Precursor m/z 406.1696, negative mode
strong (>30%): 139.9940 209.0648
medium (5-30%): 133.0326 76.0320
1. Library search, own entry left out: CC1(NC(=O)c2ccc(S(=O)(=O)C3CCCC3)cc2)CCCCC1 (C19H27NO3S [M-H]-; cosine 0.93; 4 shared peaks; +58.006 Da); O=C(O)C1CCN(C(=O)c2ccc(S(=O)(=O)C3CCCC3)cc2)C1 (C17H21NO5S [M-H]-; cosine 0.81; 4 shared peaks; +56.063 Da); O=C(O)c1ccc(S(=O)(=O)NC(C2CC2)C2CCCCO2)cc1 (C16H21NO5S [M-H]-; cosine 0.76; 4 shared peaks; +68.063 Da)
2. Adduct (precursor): [M+HCOO]-
3. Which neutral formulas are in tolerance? C20H27NO3S (+0.6 ppm), C17H28FNO4S (-2.5 ppm), C12H24ClN9O2 (-7.6 ppm); 55 CHNOPSFCl formulas within 10 ppm
4. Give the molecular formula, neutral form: C20H27NO3S
5. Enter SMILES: O=C(NCC1(C2CC2)CCC1)c1ccc(S(=O)(=O)C2CCCC2)cc1
6. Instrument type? Bruker timsTOF Pro 2
7. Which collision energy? 60 eV
8. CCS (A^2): 201.7
